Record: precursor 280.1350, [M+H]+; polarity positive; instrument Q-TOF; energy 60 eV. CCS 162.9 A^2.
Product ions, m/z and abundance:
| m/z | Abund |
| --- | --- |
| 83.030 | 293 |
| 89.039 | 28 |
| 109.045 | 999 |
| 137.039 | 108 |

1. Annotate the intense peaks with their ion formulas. 137.039 C8H6FO+, 109.045 C7H6F+
2. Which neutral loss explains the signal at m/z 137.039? C7H13NO2
3. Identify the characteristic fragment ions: 109.045 = fluorobenzyl
4. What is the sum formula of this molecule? C15H18FNO3
5. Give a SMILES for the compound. c1(C(=O)N2CCC(CC(=O)O)CC2)cccc(F)c1C
6. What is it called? 2-[1-(3-fluoro-2-methylbenzoyl)piperidin-4-yl]acetic acid
